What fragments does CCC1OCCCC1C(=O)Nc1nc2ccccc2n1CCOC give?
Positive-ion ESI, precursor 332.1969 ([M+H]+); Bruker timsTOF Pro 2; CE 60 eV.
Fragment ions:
Product m/z	Int.	Annotation
71.049	179	C4H7O+
92.050	89	C6H6N+
119.061	266	C7H7N2+
133.067	172
134.072	999	C7H8N3+
148.087	74	C8H10N3+
160.051	282	C8H6N3O+
160.088	546	C9H10N3+
192.114	442	C10H14N3O+
Collision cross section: 176.0
